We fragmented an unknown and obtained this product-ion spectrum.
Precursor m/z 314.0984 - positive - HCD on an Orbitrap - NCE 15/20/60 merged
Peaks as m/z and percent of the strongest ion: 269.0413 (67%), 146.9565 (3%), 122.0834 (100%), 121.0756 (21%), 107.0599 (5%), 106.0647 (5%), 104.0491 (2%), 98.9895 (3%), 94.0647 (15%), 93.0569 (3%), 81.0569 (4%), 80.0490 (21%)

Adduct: [M+H]+. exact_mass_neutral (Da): 313.0919. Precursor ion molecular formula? C13H20N3O2S2+. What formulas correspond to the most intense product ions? 269.0413 C11H13N2O2S2+, 146.9565 C4H3O2S2+, 122.0834 C7H10N2+, 121.0756 C7H9N2+, 106.0647 C7H8N+, 94.0647 C6H8N+, 81.0569 C5H7N+, 80.0490 C5H6N+. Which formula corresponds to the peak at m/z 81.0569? C5H7N+. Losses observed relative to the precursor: C2H7N (dimethylamine or ethylamine) to 269.0413. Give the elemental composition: C13H19N3O2S2. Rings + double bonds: 6. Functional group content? tertiary amine; sulfonamide; thiophene. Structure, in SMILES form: CN(C)C(CNS(=O)(=O)c1cccs1)c1cccn1C.
